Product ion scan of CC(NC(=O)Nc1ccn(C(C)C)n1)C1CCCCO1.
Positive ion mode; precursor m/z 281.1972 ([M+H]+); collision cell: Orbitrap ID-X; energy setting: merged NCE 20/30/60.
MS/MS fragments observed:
BIG PEAKS [over 30%]: [130.1226 / 110.0345 / 113.0959 / 57.0332 / 281.1970 / 126.1025 / 152.0818]
MID-SIZE PEAKS [5 to 30%]: [84.0553 / 169.1086 / 95.0852 / 67.0539 / 155.1544]
